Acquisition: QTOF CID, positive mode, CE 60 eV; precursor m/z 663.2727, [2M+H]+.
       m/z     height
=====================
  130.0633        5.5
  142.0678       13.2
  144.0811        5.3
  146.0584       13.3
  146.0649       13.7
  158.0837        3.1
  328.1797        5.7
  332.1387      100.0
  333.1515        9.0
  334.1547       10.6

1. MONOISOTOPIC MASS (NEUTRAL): 331.1321
2. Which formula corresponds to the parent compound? C20H17N3O2
3. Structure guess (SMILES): O=C1CC(C(=O)NCc2ccnc3ccccc23)c2ccccc2N1
